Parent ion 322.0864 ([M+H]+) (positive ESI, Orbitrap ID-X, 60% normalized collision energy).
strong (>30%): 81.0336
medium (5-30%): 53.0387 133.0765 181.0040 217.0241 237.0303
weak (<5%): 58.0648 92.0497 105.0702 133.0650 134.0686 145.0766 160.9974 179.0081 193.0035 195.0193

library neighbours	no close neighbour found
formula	C14H15N3O4S
precursor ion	C14H16N3O4S+
fragments	133.0765 C8H9N2+; 92.0497 C6H6N+; 81.0336 C5H5O+; 53.0387 C4H5+
smiles	CN1c2ccccc2N(CC(=O)NCc2ccco2)S1(=O)=O
